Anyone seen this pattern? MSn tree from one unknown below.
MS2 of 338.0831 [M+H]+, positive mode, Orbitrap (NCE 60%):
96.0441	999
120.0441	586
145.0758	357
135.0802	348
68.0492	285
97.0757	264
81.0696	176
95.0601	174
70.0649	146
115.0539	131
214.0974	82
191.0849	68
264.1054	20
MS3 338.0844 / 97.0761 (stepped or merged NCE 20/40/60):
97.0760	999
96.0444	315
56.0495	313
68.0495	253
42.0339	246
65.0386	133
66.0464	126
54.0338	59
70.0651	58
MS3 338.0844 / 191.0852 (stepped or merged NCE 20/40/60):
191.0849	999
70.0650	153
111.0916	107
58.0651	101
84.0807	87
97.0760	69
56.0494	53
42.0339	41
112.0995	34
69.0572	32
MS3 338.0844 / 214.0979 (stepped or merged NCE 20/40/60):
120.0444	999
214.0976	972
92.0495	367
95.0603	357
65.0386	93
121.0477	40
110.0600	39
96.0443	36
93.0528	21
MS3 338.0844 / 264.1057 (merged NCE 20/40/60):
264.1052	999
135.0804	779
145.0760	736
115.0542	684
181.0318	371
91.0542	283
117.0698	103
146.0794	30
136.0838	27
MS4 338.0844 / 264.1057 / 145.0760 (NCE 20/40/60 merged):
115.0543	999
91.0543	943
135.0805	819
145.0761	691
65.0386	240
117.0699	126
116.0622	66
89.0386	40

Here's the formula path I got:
C11H20N3O5S2+, minus C6H11NO5S2 gives C5H9N2+
C11H20N3O5S2+, minus C4H5NO3S gives C7H15N2O2S+
formula: C11H19N3O5S2
smiles: c1(C)cc(CS(=O)(=O)N2CCN(S(C)(=O)=O)C(C)C2)on1
